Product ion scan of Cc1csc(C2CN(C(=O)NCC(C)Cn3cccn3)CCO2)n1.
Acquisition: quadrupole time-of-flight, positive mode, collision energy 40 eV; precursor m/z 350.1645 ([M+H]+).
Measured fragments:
strong (>30%): 114.037 123.092 166.098
medium (5-30%): 69.045 72.045 81.045 185.075 211.054
weak (<5%): 98.061 112.022 142.032
